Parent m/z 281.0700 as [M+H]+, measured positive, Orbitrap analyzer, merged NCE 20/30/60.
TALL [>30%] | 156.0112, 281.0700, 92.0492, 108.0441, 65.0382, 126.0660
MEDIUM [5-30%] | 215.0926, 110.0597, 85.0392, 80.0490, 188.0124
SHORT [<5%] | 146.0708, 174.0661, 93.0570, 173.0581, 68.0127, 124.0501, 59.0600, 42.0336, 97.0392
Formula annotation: C11H12N4O3S. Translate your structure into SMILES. c1cc(S(=O)(=O)Nc2cc(OC)ncn2)ccc1N. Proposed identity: sulfamonomethoxine.
